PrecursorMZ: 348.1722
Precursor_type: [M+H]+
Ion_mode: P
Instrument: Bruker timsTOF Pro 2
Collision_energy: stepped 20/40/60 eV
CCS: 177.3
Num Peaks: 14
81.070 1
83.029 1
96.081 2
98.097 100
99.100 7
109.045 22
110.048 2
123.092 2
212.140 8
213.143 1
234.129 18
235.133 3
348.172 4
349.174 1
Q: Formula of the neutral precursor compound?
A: C18H22FN3O3
Q: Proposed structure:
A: COCc1nc(C2CCCCCN2C(=O)Cc2ccccc2F)no1
